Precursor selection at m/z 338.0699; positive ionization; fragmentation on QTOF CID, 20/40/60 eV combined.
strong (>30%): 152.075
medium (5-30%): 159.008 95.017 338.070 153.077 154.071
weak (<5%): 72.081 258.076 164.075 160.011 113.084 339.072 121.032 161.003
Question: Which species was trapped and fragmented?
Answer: [M+H]+
Question: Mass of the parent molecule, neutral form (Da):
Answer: 337.0618
Question: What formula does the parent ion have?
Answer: C13H18F2NO3S2+
Question: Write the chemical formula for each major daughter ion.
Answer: 258.076 C12H14F2NOS+; 152.075 C5H14NO2S+; 95.017 C2H7O2S+; 72.081 C4H10N+
Question: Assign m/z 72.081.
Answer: C4H10N+
Question: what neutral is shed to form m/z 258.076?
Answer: CH4O2S
Question: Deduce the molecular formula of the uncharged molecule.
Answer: C13H17F2NO3S2
Question: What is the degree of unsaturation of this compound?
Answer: 5
Question: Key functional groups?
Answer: amide, thioether, benzene ring, aryl fluoride
Question: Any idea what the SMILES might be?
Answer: CC(CS(C)(=O)=O)N(C)C(=O)CSc1ccc(F)c(F)c1
